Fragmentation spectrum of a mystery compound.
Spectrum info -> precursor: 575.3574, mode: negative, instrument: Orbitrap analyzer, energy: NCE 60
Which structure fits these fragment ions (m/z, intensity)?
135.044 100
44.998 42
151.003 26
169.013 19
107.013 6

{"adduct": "[M+HCOO]-", "neutral_mass": "530.3607", "fragments": "135.044 C8H7O2-, 107.013 C6H3O2-, 44.998 CHO2-", "formula": "C32H50O6", "rdbe": "8", "class": "Prenol lipids", "np_class": "Terpenoids / Triterpenoids", "name": "Alisol F 24-acetate", "smiles": "CC(=O)OC(C1CC(C)C2=C3CC(O)C4C5(C)CCC(=O)C(C)(C)C5CCC4(C)C3(C)CC2O1)C(C)(C)O"}
